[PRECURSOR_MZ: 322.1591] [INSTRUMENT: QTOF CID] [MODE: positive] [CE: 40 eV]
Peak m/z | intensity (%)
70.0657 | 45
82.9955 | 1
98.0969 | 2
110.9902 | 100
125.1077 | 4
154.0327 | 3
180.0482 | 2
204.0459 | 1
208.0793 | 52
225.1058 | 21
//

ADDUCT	[M+H]+
FORMULA	C16H23N3O2S
SMILES	C1CCNC1C(=O)NCC1CCCN(C(=O)c2ccsc2)C1
